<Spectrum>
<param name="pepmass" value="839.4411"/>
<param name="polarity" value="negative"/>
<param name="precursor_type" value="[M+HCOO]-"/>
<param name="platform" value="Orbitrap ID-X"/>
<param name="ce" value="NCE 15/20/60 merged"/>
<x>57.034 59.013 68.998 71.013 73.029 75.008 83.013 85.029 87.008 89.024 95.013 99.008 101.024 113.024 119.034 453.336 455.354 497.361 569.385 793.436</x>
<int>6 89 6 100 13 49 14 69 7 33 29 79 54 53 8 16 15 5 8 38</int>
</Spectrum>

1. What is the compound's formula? C42H66O14
2. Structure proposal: CC1(C)CCC2(C(=O)O)CCC3(C)C(=CCC4C5(C)CCC(OC6OC(C(=O)O)C(O)C(O)C6OC6OC(CO)C(O)C(O)C6O)C(C)(C)C5CCC43C)C2C1
3. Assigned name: Zingibroside R1
